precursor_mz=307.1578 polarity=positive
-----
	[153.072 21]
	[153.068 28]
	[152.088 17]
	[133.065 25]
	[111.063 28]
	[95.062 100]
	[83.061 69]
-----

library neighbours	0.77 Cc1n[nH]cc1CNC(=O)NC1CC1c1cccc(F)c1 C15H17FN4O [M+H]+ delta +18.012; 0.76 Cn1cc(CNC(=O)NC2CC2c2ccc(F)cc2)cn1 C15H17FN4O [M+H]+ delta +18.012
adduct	[M+H]+
neutral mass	306.1492
candidate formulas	C16H28Cl2O (-3.9 ppm), C15H19FN4O2 (+4.3 ppm), C10H20ClFN8 (+7.1 ppm); 28 CHNOPSFCl formulas within 10 ppm
formula	C15H19FN4O2
fragments	153.072 C9H10FO+; 152.088 C9H11FN+; 133.065 C9H9O+; 83.061 C4H7N2+
smiles	CC(O)C(NC(=O)NCc1cnn(C)c1)c1ccccc1F
instrument	Bruker timsTOF Pro 2
collision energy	40 eV
ccs	165.5
